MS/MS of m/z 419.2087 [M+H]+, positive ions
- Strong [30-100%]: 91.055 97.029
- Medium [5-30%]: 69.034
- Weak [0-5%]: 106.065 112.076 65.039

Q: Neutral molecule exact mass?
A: 418.2005
Q: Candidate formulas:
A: C17H31F4N2O3P (+1.4 ppm), C24H26N4O3 (+2.2 ppm), C20H34O7S (-2.6 ppm); 124 CHNOPSFCl formulas within 10 ppm
Q: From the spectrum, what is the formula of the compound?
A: C24H26N4O3
Q: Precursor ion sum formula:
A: C24H27N4O3+
Q: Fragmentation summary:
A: 97.029 C5H5O2+; 91.055 C7H7+; 69.034 C4H5O+
Q: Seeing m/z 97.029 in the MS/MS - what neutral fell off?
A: C19H22N4O
Q: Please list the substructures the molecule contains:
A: amide; benzene ring; pyrazole
Q: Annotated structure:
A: CN(CC(=O)Nc1ccccc1)C(=O)C1CCOC1c1cnn(Cc2ccccc2)c1
Q: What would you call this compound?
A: 2-{1-[(2S,3S)-2-(1-benzyl-1H-pyrazol-4-yl)oxolan-3-yl]-N-methylformamido}-N-phenylacetamide
Q: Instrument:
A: Bruker timsTOF Pro 2
Q: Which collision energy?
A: 60 eV
Q: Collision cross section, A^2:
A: 199.7
